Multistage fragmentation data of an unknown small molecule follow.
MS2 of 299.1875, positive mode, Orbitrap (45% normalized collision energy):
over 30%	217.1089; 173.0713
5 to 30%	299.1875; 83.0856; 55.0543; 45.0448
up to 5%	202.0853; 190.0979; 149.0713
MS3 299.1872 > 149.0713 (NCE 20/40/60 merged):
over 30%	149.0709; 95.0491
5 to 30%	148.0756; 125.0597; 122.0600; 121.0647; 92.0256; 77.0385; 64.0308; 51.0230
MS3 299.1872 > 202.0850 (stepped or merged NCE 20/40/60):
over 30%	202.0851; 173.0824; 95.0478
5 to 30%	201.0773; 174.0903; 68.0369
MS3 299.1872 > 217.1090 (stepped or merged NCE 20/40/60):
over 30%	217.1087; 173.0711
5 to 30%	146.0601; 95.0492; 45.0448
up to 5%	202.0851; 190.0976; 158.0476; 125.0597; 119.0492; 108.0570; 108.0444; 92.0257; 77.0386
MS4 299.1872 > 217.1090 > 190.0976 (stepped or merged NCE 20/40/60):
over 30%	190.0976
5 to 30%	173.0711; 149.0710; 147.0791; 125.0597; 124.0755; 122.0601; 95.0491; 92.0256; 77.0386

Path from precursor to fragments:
C17H23N4O+ -(C7H13)-> C10H10N4O+
C17H23N4O+ -(C6H10)-> C11H13N4O+ -(CHN)-> C10H12N3O+
Q: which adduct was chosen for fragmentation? [M+H]+
Which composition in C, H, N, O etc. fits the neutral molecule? C17H22N4O
Which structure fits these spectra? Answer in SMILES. C1CCCC(Nc2cc(Nc3ccc(OC)cc3)ncn2)C1
Best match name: VUT-MK142
